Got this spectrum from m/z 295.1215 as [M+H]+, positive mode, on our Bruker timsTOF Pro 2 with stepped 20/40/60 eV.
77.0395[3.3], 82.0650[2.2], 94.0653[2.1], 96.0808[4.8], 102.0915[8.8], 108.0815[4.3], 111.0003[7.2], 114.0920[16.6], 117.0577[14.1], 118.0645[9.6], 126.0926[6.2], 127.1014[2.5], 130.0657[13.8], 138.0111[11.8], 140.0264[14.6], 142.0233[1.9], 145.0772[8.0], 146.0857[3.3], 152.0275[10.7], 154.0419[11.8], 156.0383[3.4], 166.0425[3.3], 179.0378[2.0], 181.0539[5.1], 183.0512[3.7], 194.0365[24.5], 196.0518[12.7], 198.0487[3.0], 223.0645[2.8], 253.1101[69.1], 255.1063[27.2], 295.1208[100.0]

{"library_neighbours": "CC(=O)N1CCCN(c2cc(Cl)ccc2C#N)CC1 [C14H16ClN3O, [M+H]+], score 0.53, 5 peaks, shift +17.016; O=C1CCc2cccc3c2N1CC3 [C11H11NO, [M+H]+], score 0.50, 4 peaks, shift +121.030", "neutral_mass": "294.1135", "formula": "C15H19ClN2O2", "fragments": "253.1101 C13H18ClN2O+, 194.0365 C10H9ClNO+, 114.0920 C6H12NO+", "rdbe": "7", "smiles": "CC1(CNC2CC(=O)N(c3ccccc3Cl)C2)COC1"}
